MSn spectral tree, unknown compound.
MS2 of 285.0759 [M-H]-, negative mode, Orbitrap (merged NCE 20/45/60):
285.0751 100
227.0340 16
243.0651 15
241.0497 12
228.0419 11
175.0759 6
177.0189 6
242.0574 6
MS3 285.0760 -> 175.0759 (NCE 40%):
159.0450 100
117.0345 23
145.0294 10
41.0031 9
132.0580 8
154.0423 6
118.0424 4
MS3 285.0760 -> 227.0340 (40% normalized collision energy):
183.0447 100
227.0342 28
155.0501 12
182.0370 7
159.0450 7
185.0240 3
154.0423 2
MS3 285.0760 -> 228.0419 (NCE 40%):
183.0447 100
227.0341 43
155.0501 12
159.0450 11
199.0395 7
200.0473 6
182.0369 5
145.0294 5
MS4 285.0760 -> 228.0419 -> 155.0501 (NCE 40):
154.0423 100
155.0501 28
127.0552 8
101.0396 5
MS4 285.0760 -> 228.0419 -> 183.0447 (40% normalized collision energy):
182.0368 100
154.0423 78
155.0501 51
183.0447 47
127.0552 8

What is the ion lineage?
C16H13O5- -(C3H6O)-> C13H7O4-
C16H13O5- -(C3H5O)-> C13H8O4- -(CHO2)-> C12H7O2-
{"formula": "C16H14O5", "smiles": "COc1ccc(C2CC(=O)Oc3cc(O)cc(O)c32)cc1", "name": "(4R)-5,7-dihydroxy-4-(4-methoxyphenyl)-3,4-dihydro-2H-1-benzopyran-2-one"}
